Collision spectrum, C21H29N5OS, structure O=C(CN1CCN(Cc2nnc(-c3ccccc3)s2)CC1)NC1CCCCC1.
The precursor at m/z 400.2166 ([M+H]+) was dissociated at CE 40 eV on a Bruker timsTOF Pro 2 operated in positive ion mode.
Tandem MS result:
(238.192, 100); (223.168, 3);
(195.149, 2); (164.107, 17);
(139.087, 5); (113.108, 10);
(112.113, 4); (111.092, 62);
(98.084, 32); (97.077, 8);
(82.029, 3)
CCS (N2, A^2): 206.7
